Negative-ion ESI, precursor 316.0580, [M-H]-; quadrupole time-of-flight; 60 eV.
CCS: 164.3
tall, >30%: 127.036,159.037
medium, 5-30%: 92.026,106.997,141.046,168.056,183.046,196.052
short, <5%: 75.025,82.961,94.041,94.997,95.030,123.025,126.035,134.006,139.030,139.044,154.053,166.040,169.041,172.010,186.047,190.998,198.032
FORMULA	C12H13F2N3O3S
SMILES	O=S(=O)(Nc1cnn(CCO)c1)c1ccccc1C(F)F
